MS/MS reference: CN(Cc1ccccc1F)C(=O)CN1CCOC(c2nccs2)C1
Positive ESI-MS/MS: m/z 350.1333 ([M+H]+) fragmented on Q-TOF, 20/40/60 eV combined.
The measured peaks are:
+++ (30-100%): m/z 98.0604, 112.0220, 183.0594, 350.1343
++ (5-30%): m/z 109.0452, 155.0642, 251.1196, 265.1349
Collision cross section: 178.5
